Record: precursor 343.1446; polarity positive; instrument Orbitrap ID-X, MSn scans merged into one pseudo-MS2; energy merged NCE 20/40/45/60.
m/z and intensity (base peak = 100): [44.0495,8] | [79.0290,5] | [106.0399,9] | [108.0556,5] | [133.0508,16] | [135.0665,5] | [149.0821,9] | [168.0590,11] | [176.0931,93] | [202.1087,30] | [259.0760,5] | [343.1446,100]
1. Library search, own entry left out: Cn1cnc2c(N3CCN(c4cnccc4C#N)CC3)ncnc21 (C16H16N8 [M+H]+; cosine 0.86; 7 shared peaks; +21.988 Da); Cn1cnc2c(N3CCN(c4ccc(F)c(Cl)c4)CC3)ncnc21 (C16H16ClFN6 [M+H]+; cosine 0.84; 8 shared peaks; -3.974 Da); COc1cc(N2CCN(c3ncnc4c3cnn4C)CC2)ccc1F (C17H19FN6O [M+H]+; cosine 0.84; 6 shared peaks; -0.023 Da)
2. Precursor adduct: [M+H]+
3. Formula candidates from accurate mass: C15H18N8S (-0.6 ppm), C17H21F3N2S (-1.3 ppm), C14H19F5N2O2 (+1.9 ppm), C12H24F2N4OS2 (+4.0 ppm); 35 CHNOPSFCl formulas within 5 ppm
4. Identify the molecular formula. C15H18N8S
5. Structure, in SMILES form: Cn1cnc2c(N3CCN(c4nc(C5CC5)ns4)CC3)ncnc21
